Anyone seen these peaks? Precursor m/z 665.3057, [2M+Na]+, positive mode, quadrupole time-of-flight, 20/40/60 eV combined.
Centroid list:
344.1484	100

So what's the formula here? C18H19N5O. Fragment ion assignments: 344.1484 C18H19N5NaO+.
